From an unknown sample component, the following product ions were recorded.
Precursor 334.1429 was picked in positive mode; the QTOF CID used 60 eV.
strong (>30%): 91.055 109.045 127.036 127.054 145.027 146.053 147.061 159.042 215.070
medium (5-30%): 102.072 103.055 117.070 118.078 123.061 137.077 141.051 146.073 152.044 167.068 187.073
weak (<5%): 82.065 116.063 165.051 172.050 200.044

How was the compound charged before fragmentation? [M+H]+. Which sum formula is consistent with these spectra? C16H19F4NO2. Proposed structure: C(F)(F)(F)C(C)(C)c1ccc(C(=O)N2CC(F)CC2CO)cc1.
